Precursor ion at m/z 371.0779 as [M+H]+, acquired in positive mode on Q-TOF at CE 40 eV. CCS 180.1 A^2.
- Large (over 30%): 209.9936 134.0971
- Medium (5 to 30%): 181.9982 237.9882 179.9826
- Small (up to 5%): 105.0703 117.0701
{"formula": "C17H14ClF3N2O2", "smiles": "O=C(Cn1cc(C(F)(F)F)cc(Cl)c1=O)N1CCc2ccccc2C1"}
